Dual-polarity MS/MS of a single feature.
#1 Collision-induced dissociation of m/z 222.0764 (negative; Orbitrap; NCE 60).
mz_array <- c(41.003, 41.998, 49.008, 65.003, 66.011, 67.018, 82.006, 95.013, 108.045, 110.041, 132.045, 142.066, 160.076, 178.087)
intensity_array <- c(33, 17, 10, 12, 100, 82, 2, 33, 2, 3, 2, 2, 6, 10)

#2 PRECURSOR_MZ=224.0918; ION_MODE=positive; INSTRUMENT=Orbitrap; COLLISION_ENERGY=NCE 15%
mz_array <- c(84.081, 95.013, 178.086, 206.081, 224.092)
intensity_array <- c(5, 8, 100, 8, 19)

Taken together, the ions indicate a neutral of 223.0837 from 222.0764 as [M-H]-; 223.0845 from 224.0918 as [M+H]+.
formula	C11H13NO4
fragments	from the [M-H]- precursor, 95.013 C5H3O2-, 67.018 C4H3O-, 66.011 C4H2O-, 41.998 CNO-, 41.003 C2HO-
smiles	C(=O)(c1ccco1)N1CCCCC1C(=O)O
